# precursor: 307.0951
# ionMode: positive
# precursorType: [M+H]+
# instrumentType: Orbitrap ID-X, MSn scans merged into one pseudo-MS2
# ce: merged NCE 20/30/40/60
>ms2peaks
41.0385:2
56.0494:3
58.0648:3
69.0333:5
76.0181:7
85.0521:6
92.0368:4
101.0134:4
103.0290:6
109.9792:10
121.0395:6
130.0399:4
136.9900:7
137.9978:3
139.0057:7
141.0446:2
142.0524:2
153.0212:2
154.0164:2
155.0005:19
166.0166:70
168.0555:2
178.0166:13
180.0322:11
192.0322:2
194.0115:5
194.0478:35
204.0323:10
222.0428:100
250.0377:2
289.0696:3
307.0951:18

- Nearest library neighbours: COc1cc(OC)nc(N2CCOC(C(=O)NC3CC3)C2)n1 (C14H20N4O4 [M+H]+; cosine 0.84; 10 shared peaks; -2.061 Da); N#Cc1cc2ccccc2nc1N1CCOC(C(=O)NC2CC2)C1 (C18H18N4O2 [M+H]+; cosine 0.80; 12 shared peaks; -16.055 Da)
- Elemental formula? C14H15ClN4O2
- For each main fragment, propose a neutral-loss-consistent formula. 222.0428 C10H9ClN3O+; 194.0478 C9H9ClN3+; 180.0322 C8H7ClN3+; 178.0166 C8H5ClN3+; 166.0166 C7H5ClN3+
- SMILES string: N#Cc1cnc(N2CCOC(C(=O)NC3CC3)C2)c(Cl)c1
